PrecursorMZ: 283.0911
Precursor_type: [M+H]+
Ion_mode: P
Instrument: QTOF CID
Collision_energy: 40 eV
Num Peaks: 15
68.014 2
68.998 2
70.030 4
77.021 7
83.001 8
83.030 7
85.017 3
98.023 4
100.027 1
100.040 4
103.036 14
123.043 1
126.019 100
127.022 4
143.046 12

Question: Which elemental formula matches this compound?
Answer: C10H13F3N2O4
Question: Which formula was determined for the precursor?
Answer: C10H14F3N2O4+
Question: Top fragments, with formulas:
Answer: 126.019 C5H4NO3+, 103.036 C5H5F2+, 98.023 C4H4NO2+, 83.030 C2H5F2O+, 70.030 C3H4NO+
Question: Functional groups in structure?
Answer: amide; alcohol; methoxy; trifluoromethyl
Question: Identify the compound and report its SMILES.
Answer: CCC(NC(=O)c1cc(OC)no1)C(O)C(F)(F)F
